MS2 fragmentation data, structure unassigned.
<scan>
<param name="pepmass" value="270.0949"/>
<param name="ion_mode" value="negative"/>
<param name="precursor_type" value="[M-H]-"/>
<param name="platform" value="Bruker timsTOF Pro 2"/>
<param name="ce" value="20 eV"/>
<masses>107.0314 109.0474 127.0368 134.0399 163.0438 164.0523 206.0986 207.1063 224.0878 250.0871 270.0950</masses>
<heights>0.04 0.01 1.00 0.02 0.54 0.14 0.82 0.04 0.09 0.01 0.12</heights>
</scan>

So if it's [M-H]-, the molecule itself is 270.0949 + 1.0073 = 271.1022 Da.
Candidates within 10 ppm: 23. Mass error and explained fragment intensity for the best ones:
C13H15F2NO3 +0.7 ppm, 100%
C6H15F2N7OS -1.9 ppm, 100%
C6H12F3N7O2 +6.3 ppm, 100%
Both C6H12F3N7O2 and C13H15F2NO3 rationalize the MS/MS pattern to the same extent, and the correct formula is C13H15F2NO3 (+0.7 ppm, RDBE 6).
Fragment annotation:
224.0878 C12H12F2NO-, loss of formic acid (or H2O + CO) (CH2O2)
207.1063 C12H14FNO-, loss of CFO2
206.0986 C12H13FNO-, loss of CHFO2
164.0523 C9H7FNO-, loss of C4H7FO2
163.0438 C9H6FNO-, loss of C4H8FO2
127.0368 C7H5F2-, loss of C6H9NO3
Here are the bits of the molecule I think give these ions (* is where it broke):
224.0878 *CN(CCC)C(=O)c1cc(F)c(C)cc1F
127.0368 *c1cc(F)c(C)cc1F
What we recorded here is 2-[1-(2,5-difluoro-4-methylphenyl)-N-propylformamido]acetic acid, with formula C13H15F2NO3 and SMILES C(CC)N(CC(=O)O)C(=O)c1cc(F)c(C)cc1F.
